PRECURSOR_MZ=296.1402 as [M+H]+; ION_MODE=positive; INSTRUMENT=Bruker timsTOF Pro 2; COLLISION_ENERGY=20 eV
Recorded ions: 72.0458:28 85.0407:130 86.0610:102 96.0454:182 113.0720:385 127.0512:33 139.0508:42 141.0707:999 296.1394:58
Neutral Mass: 295.1321
Precursor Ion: C17H18N3O2+
Fragments: 141.0707 C11H9+, 113.0720 C5H9N2O+, 96.0454 C5H6NO+
Formula: C17H17N3O2
Smiles: Cc1noc(C)c1NC(=O)NCc1ccc2ccccc2c1
